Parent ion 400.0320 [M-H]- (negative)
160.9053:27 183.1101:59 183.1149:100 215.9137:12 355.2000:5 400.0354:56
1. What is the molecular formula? C15H20BrN3O3S
2. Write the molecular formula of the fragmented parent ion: C15H19BrN3O3S-
3. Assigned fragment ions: 215.9137 C6H3BrNOS-; 183.1149 C9H15N2O2-; 160.9053 C4H2BrS-
4. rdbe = 7
5. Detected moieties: amide, urea, piperazine, thiophene, aryl bromide
6. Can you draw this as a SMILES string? O=C(NCc1cc(Br)cs1)N1CCN(C(=O)C2CCCO2)CC1
7. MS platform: Bruker timsTOF Pro 2
8. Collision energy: 20 eV
9. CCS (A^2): 193.1
